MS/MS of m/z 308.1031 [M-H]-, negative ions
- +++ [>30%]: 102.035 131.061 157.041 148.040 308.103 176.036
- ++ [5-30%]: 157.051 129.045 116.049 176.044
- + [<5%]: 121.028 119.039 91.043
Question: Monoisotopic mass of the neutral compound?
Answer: 309.1113
Question: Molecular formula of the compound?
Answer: C17H15N3O3
Question: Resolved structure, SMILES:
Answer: c1(C#N)cccc(CNC(=O)NCc2ccc3c(c2)OCO3)c1
Question: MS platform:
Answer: Bruker timsTOF Pro 2
Question: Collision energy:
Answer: stepped 20/40/60 eV
Question: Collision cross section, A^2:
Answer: 178.1
